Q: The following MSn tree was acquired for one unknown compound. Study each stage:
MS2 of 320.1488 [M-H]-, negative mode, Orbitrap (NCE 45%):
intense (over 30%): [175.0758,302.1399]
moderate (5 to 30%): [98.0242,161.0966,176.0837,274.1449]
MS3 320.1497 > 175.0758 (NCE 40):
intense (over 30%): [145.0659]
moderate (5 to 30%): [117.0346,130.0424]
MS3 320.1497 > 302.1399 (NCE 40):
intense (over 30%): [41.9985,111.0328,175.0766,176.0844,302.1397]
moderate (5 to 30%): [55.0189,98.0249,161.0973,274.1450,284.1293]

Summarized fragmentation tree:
C17H22NO5- -(C6H11NO3)-> C11H11O2-
C17H22NO5- -(H2O)-> C17H20NO4-
What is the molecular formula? C17H23NO5
Candidate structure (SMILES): C(=O)(CCC(=O)O)NCC1(c2ccc(OC)cc2)CCOCC1
